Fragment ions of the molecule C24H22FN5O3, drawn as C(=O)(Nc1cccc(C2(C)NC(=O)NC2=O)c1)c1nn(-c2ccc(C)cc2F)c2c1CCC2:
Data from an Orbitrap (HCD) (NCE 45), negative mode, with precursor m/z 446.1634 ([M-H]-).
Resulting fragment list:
41.998 7 CNO-
167.061 3 C11H7N2-
168.081 11
195.092 4 C13H11N2-
215.098 100 C13H12FN2-
230.056 4 C11H8N3O3-
